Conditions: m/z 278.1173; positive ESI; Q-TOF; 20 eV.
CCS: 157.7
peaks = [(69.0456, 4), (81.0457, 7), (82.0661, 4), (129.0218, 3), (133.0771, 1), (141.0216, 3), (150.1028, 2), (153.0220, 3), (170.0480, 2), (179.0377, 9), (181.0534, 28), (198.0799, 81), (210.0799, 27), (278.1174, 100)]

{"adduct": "[M+H]+", "formula": "C13H16ClN5", "name": "1-(3-chloropyridin-2-yl)-N-[(1H-imidazol-2-yl)methyl]pyrrolidin-3-amine", "smiles": "c1cnc(N2CCC(NCc3ncc[nH]3)C2)c(Cl)c1"}
